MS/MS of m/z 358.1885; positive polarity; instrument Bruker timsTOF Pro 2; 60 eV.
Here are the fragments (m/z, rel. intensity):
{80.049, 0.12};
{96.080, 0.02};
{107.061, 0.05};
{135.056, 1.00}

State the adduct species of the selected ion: [M+H]+
Formula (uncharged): C18H23N5O3
Propose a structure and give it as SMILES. O=C(c1cnn2c1CCC2)N1CCCC(O)(Cc2nc(C3CC3)no2)C1
Any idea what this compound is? 3-[(3-cyclopropyl-1,2,4-oxadiazol-5-yl)methyl]-1-{4H,5H,6H-pyrrolo[1,2-b]pyrazole-3-carbonyl}piperidin-3-ol
